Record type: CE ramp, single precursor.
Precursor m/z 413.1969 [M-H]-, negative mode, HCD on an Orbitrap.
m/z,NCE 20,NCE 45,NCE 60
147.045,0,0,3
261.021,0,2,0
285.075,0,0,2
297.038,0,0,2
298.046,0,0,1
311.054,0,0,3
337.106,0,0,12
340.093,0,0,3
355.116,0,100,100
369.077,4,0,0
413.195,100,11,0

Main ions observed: 337.106 C20H17O5-. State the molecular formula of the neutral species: C24H30O6. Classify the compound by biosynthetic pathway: Polyketides > Phloroglucinols. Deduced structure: CC(C)C(=O)c1c(O)cc(O)c2c1OC1=C(C(=O)C(C)(C)C(=O)C1(C)C)C2C(C)C. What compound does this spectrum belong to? Myrtucommulone B.
